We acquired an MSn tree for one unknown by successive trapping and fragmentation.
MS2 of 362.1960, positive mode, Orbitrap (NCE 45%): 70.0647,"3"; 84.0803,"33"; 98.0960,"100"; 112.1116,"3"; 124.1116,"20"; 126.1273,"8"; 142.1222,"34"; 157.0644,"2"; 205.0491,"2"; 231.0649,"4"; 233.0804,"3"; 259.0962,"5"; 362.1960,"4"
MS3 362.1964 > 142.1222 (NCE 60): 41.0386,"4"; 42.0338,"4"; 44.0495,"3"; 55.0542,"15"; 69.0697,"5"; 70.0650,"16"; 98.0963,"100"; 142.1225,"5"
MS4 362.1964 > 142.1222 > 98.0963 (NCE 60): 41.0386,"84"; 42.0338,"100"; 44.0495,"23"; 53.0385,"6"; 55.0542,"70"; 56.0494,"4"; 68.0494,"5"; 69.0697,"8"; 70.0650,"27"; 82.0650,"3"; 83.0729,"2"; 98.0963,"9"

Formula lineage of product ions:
C20H28NO5+ -(C12H12O4)-> C8H16NO+ -(C2H4O)-> C6H12N+
What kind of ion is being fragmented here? [M+H]+. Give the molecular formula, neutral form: C20H27NO5. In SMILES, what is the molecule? CCOC(=O)c1oc2cccc(OCC(O)CN3CCCCC3)c2c1C.
